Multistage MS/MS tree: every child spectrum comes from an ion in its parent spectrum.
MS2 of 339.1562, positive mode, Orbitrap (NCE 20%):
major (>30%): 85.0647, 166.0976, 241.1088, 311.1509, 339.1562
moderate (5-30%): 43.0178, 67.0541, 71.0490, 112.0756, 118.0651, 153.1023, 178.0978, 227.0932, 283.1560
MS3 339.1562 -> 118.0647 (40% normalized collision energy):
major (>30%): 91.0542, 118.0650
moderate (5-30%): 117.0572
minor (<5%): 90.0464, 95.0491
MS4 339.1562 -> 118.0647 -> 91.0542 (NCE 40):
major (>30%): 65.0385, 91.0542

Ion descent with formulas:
C17H19N6O2+ -(C9H11N5O2)-> C8H8N+ -(CHN)-> C7H7+
The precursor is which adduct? [M+H]+. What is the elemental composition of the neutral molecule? C17H18N6O2. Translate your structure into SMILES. O=C(Nc1cnn(CC2CCCO2)c1)c1cn(-c2ccccc2)nn1.
